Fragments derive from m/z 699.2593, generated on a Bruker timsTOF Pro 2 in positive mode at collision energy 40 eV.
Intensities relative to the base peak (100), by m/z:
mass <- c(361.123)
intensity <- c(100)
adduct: [2M+Na]+
neutral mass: 338.1354
formula: C16H17F3N4O
rdbe: 9
smiles: Cn1ccnc1C1CCCN(C(=O)c2ncccc2C(F)(F)F)C1
name: 2-[3-(1-methyl-1H-imidazol-2-yl)piperidine-1-carbonyl]-3-(trifluoromethyl)pyridine
